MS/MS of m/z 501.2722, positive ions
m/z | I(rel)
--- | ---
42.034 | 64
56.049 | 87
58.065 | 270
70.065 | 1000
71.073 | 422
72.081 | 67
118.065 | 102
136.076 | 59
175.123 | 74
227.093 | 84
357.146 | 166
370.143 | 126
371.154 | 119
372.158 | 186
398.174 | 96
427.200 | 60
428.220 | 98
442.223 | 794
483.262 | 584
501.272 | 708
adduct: [M+H]+
neutral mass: 500.2648
formula: C27H32N8O2
smiles: C=CCn1c(=O)c2cnc(Nc3ccc(N4CCN(C)CC4)cc3)nc2n1-c1cccc(C(C)(C)O)n1
instrument: Orbitrap ID-X, MSn scans merged into one pseudo-MS2
collision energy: NCE 20/40/45/60 merged
